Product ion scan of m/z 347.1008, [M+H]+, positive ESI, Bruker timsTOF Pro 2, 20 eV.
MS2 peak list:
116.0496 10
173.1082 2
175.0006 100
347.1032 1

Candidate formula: C18H13F3N2O2
Annotated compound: N-[(4-cyanophenyl)methyl]-N-cyclopropyl-2,4,5-trifluoro-3-hydroxybenzamide
Can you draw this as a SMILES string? N#Cc1ccc(CN(C(=O)c2cc(F)c(F)c(O)c2F)C2CC2)cc1
